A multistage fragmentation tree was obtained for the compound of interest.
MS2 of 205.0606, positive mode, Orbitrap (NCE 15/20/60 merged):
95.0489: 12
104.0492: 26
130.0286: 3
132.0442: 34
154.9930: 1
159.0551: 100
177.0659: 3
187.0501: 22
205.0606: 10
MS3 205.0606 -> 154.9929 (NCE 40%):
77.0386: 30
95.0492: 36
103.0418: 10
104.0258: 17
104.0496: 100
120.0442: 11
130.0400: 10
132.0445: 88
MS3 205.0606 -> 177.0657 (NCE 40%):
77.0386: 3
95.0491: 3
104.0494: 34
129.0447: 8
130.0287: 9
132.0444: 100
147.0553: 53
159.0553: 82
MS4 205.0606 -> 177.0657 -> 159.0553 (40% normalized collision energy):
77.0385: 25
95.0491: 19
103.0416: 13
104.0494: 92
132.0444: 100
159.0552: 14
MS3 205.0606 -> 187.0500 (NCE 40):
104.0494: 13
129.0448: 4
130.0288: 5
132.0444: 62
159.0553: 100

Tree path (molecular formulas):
C10H9N2O3+ -(CO)-> C9H9N2O2+ -(H2O)-> C9H7N2O+
C10H9N2O3+ -(H2O)-> C10H7N2O2+
Selected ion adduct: [M+H]+. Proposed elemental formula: C10H8N2O3. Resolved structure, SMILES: O=C(O)Cn1ncc2ccccc2c1=O.
